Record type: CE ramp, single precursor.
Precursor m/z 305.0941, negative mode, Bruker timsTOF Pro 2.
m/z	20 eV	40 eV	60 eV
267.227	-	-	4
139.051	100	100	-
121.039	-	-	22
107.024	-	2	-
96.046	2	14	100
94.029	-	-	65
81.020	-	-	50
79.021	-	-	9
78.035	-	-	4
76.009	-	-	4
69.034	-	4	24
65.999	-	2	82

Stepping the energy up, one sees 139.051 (C6H7N2O2-) lose its lead to 96.046 (C5H6NO-).
ADDUCT	[M-H]-
FORMULA	C15H15FN2O4
SMILES	Cc1noc(C)c1C(=O)NCC(C(=O)O)c1ccc(F)cc1
